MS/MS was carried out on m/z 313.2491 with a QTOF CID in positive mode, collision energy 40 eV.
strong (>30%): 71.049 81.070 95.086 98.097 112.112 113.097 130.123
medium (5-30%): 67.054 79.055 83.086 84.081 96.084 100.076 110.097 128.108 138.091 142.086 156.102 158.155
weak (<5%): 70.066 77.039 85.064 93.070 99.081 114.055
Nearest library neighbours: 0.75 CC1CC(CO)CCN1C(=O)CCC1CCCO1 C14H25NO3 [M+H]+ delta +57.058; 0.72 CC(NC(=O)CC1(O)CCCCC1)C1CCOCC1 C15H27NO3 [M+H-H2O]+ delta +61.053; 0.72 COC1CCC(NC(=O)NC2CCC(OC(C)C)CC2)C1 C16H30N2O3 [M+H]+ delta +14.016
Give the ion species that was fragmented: [M+H]+
Give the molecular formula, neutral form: C17H32N2O3
What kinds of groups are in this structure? alcohol; urea; pyrrolidine
SMILES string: CCC1(CO)CCCN1C(=O)NC1CCC(OC(C)C)CC1
